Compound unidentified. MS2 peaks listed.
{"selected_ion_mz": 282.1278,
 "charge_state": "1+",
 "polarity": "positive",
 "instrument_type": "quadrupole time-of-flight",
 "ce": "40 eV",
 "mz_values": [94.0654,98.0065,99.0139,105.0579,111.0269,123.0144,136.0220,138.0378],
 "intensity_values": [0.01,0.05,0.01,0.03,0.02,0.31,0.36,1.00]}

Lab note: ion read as [M+H]+, so M = 282.1278 - 1.0073 = 281.1205 Da.
Taking C13H19N3O2S from the 20 candidates at 10 ppm (+2.6 ppm error, RDBE 6).
With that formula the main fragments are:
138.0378 C7H8NS+, loss of C6H12N2O2
136.0220 C7H6NS+, loss of C6H14N2O2
123.0144 C6H5NS+, loss of C7H15N2O2
98.0065 C4H4NS+, loss of C9H16N2O2
The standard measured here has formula C13H19N3O2S and structure O=C(NCC1(CO)CC1)NC(c1nccs1)C1CC1.
